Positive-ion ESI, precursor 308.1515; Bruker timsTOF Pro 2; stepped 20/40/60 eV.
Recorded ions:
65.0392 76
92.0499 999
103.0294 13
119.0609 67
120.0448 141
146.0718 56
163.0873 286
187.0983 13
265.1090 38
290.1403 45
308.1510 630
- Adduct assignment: [M+H]+
- Loss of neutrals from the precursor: H2O (water) to 290.1403
- what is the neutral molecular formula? C17H17N5O
- Elucidated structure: Cc1cccc(C(=O)N2CCN(c3cc(C#N)ccn3)CC2)n1
